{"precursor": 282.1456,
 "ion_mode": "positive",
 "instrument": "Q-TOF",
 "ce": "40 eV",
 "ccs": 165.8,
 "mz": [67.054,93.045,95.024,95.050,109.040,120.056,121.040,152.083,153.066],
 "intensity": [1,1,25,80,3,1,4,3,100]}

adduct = [M+H]+
formula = C13H19N3O4
smiles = COCCn1ccc(C(=O)NC2CCCC2C(=O)O)n1
